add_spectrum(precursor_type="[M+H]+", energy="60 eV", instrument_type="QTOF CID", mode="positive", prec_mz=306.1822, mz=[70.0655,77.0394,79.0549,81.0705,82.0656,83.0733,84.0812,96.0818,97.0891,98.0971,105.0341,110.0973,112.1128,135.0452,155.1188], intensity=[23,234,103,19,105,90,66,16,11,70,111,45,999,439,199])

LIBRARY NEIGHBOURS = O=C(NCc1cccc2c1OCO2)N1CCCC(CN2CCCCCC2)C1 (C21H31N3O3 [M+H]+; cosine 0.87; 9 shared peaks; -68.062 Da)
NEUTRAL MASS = 305.1739
FORMULA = C16H23N3O3
FRAGMENTS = 155.1188 C8H15N2O+, 135.0452 C8H7O2+, 112.1128 C7H14N+, 105.0341 C7H5O+, 83.0733 C5H9N+, 82.0656 C5H8N+, 79.0549 C6H7+, 77.0394 C6H5+
SMILES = CN1CCC(CNC(=O)NCc2cccc3c2OCO3)CC1
